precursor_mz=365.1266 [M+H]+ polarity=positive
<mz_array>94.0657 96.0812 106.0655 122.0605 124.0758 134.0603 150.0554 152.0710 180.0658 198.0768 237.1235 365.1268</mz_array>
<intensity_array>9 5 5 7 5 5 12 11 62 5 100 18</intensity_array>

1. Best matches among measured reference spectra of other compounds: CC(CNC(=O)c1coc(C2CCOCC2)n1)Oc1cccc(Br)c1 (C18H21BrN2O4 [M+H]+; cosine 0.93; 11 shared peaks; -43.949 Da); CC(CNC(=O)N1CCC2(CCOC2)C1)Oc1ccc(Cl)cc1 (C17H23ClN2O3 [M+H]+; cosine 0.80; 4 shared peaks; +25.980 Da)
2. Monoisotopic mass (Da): 364.1190
3. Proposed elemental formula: C18H21ClN2O4
4. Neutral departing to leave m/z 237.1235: C6H5ClO
5. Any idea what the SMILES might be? Clc1ccc(OC(C)CNC(=O)c2coc(C3CCOCC3)n2)cc1
6. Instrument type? Bruker timsTOF Pro 2
7. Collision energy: 20/40/60 eV combined
8. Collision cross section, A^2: 195.4
